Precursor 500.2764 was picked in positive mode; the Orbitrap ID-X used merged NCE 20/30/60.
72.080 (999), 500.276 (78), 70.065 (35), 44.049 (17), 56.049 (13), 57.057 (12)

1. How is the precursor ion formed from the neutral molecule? [M+H]+
2. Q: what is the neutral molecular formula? C28H33N7O2
3. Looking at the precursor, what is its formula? C28H34N7O2+
4. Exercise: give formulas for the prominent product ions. 72.080 C4H10N+, 70.065 C4H8N+
5. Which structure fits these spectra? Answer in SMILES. C=CC(=O)Nc1cc(Nc2nccc(-c3cn(C)c4ccccc34)n2)c(OC)cc1N(C)CCN(C)C
6. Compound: osimertinib
